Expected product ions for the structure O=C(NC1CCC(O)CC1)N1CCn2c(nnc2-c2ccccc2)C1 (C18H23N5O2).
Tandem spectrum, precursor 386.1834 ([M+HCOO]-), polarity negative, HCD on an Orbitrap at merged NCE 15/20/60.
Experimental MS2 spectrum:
44.9977 100
340.1774 76 C18H22N5O2-
199.0982 43
157.0639 33 C9H7N3-
189.0537 7
158.0717 5 C9H8N3-
386.1833 5
